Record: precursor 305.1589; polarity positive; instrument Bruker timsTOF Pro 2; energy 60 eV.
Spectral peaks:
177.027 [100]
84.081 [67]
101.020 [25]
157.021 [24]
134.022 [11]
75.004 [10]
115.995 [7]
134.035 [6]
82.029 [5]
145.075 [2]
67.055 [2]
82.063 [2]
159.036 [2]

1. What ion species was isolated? [M+H]+
2. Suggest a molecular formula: C13H19F3N4O
3. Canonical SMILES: Cc1[nH]nc(C(F)(F)F)c1C(=O)N1CCCC(N(C)C)C1
